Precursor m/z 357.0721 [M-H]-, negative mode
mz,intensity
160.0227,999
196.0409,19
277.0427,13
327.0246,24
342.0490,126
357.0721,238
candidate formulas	C18H15FN2O3S (+1.8 ppm), C10H19N2O10P (+4.6 ppm), C10H20ClFN6OS2 (-5.3 ppm), C9H18F4N2O6S (-7.8 ppm), C12H20FO9P (-9.8 ppm); 133 CHNOPSFCl formulas within 10 ppm
formula	C18H15FN2O3S
fragments	342.0490 C17H11FN2O3S-, 160.0227 C9H6NS-
groups	amide, methoxy, benzene ring, thiazole, aryl fluoride
smiles	COc1cc(F)c(NC(=O)c2cnc(-c3ccccc3)s2)cc1OC
instrument	Bruker timsTOF Pro 2
collision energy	20 eV
ccs	188.8
